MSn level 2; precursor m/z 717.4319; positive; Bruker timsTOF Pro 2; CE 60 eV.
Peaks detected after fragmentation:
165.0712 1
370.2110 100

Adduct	[2M+Na]+
Neutral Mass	347.2209
Formula	C19H29N3O3
Smiles	CC1CN(C(=O)Cc2noc(C3CC3C3CCCCC3)n2)CC(C)O1
